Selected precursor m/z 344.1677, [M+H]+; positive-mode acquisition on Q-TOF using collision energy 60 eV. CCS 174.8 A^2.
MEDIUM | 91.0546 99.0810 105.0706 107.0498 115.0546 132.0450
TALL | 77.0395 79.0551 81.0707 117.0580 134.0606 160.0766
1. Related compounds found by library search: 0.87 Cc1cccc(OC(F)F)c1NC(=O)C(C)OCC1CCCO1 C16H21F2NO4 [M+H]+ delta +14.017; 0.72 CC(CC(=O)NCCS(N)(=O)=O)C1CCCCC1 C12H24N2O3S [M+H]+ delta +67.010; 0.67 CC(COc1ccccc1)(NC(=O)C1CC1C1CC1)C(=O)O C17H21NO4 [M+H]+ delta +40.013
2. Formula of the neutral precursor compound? C17H23F2NO4
3. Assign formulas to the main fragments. 134.0606 C8H8NO+, 99.0810 C6H11O+, 91.0546 C7H7+, 81.0707 C6H9+
4. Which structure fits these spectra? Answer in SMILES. C(=O)(Nc1c(C)cccc1OC(F)F)C(C)OCC1CCCCO1
